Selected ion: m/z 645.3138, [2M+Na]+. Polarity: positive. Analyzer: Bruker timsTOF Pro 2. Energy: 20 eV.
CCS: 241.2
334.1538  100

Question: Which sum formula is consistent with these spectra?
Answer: C18H21N3O2
